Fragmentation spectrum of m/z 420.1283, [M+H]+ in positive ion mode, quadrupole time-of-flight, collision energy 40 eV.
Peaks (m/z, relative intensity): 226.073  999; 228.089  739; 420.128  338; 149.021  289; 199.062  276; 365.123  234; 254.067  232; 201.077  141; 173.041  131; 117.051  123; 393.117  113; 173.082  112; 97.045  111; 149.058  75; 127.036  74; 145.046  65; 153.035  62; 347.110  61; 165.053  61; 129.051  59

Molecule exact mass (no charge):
419.1205
Fragment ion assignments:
254.067 C12H8N5O2+; 226.073 C11H8N5O+; 173.041 C8H7F2O2+; 149.058 C7H8F3+; 149.021 C6H4F3O+; 145.046 C7H7F2O+; 127.036 C4H6F3O+; 117.051 C6H7F2+
Label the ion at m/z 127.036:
C4H6F3O+
What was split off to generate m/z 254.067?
C7H9F3O
MolecularFormula:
C19H16F3N5O3
Q: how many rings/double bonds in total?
13
Notes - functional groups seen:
amide, benzene ring, pyrazole, pyrimidine, trifluoromethyl
Deduced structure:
O=C(Nc1ccc(-n2ncc3c(=O)[nH]cnc32)cc1)C1C2CCC(O2)C1C(F)(F)F
